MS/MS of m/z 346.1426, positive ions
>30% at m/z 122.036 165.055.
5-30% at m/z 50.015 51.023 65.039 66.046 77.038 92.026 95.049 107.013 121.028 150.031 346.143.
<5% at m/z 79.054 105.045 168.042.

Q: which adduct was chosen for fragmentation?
[M+H]+
Candidate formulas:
C13H25ClFNO6 (-0.3 ppm), C12H25F2N3O2S2 (-0.9 ppm), C15H24FN3OS2 (+2.4 ppm), C22H19NO3 (-3.4 ppm); 32 CHNOPSFCl formulas within 5 ppm
Neutral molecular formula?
C22H19NO3
Sum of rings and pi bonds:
14
Putative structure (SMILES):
COc1cccc(C(=O)Nc2ccc3c(c2)Cc2ccccc2-3)c1OC
Can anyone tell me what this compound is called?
N-(9H-fluoren-2-yl)-2,3-dimethoxybenzamide
MS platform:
Orbitrap ID-X, MSn scans merged into one pseudo-MS2
Energy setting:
NCE 20/30/40/60 merged
